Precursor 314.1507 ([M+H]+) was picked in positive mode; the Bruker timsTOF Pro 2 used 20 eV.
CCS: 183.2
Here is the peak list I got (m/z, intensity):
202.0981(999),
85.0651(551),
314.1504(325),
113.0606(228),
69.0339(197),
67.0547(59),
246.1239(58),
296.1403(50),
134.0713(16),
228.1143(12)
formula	C17H19N3O3
smiles	O=C(Nc1cccc(-c2noc(C3CC3)n2)c1)C1CCOCC1
